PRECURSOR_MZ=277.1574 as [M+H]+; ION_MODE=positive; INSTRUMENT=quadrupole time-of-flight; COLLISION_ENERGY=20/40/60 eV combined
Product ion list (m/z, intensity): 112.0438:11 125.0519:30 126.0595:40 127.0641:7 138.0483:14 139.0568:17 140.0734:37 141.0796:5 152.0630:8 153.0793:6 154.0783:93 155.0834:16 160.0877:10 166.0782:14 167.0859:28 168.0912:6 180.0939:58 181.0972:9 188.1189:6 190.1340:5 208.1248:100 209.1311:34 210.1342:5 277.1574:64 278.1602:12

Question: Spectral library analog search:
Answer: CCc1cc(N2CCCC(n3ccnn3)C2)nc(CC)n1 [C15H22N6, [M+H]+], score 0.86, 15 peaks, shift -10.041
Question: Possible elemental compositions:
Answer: C13H17FN6 (+0.9 ppm), C14H25ClO3 (+3.3 ppm), C12H21F5O (-4.1 ppm), C12H21FN2O4 (+5.8 ppm), C8H20N8OS (+7.4 ppm); 14 CHNOPSFCl formulas within 10 ppm
Question: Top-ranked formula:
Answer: C13H17FN6
Question: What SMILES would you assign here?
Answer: CCc1ncnc(N2CCC(n3ccnn3)CC2)c1F
